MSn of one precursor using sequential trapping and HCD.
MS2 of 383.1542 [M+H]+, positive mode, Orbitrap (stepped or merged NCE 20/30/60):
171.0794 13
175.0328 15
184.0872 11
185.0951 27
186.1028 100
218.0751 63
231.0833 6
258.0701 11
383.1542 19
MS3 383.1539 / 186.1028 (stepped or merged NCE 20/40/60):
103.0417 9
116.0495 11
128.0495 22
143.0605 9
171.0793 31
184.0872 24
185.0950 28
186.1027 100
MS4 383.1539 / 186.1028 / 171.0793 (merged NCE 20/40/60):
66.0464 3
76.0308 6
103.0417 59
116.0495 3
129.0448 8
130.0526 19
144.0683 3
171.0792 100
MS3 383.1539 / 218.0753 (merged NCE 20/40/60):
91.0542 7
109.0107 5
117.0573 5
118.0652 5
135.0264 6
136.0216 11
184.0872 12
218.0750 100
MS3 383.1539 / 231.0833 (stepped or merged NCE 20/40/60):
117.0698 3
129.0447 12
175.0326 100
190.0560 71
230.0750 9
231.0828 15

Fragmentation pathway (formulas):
C20H23N4O2S+, minus C9H11NO2S gives C11H12N3+, minus CH3 gives C10H9N3+
C20H23N4O2S+, minus C9H11NO2 gives C11H12N3S+
Q: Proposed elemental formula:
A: C20H22N4O2S
Q: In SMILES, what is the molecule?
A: CCc1ccccc1-n1c(COc2ccccc2C)nnc1SCC(N)=O
Q: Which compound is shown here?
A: A2ti-1
